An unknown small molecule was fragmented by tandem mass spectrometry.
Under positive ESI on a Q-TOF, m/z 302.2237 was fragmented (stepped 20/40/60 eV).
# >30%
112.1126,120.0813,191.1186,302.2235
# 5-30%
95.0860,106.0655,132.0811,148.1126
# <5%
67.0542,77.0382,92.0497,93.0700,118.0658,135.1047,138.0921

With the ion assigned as [M+H]+, the free molecule has mass 302.2237 - 1.0073 = 301.2164.
10 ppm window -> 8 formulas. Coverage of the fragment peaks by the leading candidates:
C15H28FN3O2 -0.4 ppm, 42%
C18H27N3O +3.4 ppm, 100%
C11H24FN9 +8.5 ppm, 76%
The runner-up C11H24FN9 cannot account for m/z 138.0921, which C18H27N3O explains as C8H12NO+.
Consensus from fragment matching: C18H27N3O (+3.4 ppm error, RDBE 7).
MS2 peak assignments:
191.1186 C11H15N2O+, loss of C7H13N
148.1126 C10H14N+, loss of C8H14N2O
132.0811 C9H10N+, loss of C9H18N2O
120.0813 C8H10N+, loss of C10H18N2O
112.1126 C7H14N+, loss of C11H14N2O
106.0655 C7H8N+, loss of C11H20N2O
95.0860 C7H11+, loss of C11H17N3O
Substructures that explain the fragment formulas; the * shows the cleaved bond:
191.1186 *C(=O)NCC(c1cccnc1)C(C)C
148.1126 *CC(c1cccnc1)C(C)C
132.0811 *C(c1cccnc1)C(C)C
112.1126 *N1CC2CCCC2C1
So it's C1C2CCCC2CN1C(=O)NCC(c1cccnc1)C(C)C, which fits C18H27N3O.
